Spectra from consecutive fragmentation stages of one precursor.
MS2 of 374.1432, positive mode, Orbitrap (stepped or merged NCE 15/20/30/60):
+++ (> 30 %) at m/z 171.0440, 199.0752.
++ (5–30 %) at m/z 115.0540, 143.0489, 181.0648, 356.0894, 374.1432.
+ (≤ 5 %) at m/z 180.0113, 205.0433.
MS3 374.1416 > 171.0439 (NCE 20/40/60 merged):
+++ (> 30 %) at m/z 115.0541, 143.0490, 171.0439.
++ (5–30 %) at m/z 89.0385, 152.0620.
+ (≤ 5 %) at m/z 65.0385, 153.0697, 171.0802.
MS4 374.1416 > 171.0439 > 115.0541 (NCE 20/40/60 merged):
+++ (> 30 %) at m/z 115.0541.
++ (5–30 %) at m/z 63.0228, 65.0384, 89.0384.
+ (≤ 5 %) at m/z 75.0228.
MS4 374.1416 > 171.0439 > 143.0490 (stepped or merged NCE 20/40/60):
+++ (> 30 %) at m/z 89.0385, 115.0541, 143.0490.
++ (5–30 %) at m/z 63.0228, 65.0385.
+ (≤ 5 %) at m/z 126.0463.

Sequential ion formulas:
C20H24NO4S+ -(C9H17NO2S)-> C11H7O2+ -(C2O2)-> C9H7+
C20H24NO4S+ -(C9H17NO2S)-> C11H7O2+ -(CO)-> C10H7O+
1. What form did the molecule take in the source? [M+H]+
2. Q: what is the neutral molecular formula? C20H23NO4S
3. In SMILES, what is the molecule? CCOc1ccc2ccccc2c1C(=O)N1CCC(SCC(=O)OC)C1
